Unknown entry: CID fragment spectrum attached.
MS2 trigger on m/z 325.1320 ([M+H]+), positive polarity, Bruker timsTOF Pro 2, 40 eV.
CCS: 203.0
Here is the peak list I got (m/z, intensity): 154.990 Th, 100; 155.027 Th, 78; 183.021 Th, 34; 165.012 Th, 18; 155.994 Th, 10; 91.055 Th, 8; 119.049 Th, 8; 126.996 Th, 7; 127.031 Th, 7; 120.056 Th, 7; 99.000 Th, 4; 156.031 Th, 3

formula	C16H21ClN2O3
smiles	CCOc1cc(Cl)ccc1C(=O)N1CC2OCCN(C)C2C1
